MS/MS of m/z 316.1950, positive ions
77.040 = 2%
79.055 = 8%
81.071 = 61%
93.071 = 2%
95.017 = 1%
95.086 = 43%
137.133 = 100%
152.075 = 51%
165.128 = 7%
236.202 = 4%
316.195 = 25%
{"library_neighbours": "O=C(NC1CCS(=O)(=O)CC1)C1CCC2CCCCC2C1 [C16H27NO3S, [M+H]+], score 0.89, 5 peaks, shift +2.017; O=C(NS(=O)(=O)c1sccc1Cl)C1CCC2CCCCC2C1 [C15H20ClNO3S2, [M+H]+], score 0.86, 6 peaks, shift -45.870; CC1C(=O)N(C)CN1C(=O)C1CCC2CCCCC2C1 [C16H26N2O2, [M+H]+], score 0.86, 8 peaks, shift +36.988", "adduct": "[M+H]+", "formula": "C16H29NO3S", "fragments": "236.202 C15H26NO+, 165.128 C11H17O+, 152.075 C5H14NO2S+, 137.133 C10H17+, 95.086 C7H11+, 81.071 C6H9+, 79.055 C6H7+", "groups": "amide; sulfone", "smiles": "CC(CS(C)(=O)=O)N(C)C(=O)C1CCCC2CCCCC21", "instrument": "Bruker timsTOF Pro 2", "collision_energy": "20/40/60 eV combined"}
